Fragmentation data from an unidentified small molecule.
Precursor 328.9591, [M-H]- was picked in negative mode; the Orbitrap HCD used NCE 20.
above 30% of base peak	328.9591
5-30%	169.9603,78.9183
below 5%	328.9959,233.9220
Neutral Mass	329.9674
Formula	C11H11BrN2O3S
Groups	aniline nitrogen; sulfonamide; benzene ring; aryl bromide
Smiles	Cc1noc(C)c1S(=O)(=O)Nc1ccc(Br)cc1
